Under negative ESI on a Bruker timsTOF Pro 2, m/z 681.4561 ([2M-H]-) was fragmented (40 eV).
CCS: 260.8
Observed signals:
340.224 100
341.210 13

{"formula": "C17H31N3O4", "fragments": "340.224 C17H30N3O4-", "smiles": "CCN(CC)C(=O)N1CCCC(C(=O)NC(C(=O)O)C(C)(C)C)C1"}
